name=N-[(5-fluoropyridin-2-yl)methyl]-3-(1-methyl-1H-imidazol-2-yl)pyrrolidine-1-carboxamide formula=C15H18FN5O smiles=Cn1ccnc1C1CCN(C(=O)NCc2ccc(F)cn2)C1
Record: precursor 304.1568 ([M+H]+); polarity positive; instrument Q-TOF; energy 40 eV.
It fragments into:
[152.119,100%],
[110.041,87%] C6H5FN+,
[123.092,70%],
[178.099,69%] C9H12N3O+,
[135.093,56%],
[133.076,24%] C8H9N2+,
[153.047,22%] C7H6FN2O+,
[95.061,19%]
CCS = 167.4
